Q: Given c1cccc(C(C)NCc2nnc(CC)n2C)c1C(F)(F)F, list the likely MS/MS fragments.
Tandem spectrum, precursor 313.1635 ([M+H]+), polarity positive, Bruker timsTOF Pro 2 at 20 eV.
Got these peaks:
| mz | Abundance | label |
| ---: | ---: | ---: |
| 112.087 | 100 | C5H10N3+ |
| 124.087 | 9 | C6H10N3+ |
| 141.114 | 25 | C6H13N4+ |
| 173.058 | 4 | C9H8F3+ |
| 202.084 | 6 | C10H11F3N+ |
| 313.164 | 43 | C15H20F3N4+ |
